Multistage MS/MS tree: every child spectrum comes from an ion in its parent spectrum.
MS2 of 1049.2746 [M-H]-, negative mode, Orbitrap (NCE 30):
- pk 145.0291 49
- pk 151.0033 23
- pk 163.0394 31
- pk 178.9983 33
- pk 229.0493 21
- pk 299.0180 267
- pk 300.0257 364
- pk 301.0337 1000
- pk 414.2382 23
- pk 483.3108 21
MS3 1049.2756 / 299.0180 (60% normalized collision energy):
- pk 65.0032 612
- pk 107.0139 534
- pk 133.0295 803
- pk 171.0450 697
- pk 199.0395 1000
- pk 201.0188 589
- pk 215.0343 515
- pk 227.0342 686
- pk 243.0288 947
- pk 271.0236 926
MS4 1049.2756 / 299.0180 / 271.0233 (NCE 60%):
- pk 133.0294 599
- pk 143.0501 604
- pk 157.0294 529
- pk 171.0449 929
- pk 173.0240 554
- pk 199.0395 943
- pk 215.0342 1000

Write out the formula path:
C47H53O27-, minus C32H46O20 gives C15H7O7-, minus CO gives C14H7O6-
Question: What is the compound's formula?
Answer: C47H54O27
Question: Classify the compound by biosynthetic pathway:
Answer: Shikimates and Phenylpropanoids / Flavonoids
Question: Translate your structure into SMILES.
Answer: CC1OC(OCC2OC(Oc3c(-c4ccc(O)c(O)c4)oc4cc(O)cc(O)c4c3=O)C(OC(=O)C=Cc3ccc(O)cc3)C(OC3OCC(O)C(O)C3O)C2O)C(O)C(OC2OC(CO)C(O)C(O)C2O)C1O
Question: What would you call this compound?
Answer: Camelliquercetiside A
Question: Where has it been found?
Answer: Camellia sinensis
